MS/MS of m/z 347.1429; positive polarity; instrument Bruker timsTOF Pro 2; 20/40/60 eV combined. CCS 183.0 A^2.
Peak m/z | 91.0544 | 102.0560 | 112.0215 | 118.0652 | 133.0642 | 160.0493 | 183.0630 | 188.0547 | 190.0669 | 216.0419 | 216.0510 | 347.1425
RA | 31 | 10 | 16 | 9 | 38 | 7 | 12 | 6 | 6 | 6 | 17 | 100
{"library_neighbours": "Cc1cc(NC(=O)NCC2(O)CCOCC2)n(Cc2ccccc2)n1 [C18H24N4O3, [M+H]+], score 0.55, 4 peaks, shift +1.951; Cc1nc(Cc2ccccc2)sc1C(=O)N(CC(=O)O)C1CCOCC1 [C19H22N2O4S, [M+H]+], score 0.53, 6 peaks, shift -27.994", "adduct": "[M+H]+", "neutral_mass": "346.1351", "formula": "C18H22N2O3S", "precursor_ion": "C18H23N2O3S+", "diagnostic_ions": "91.0544 = benzyl/tropylium", "name": "3-[1-(2-benzyl-4-methyl-1,3-thiazol-5-yl)-N-ethylformamido]-2-methylpropanoic acid", "smiles": "CCN(CC(C)C(=O)O)C(=O)c1sc(Cc2ccccc2)nc1C"}
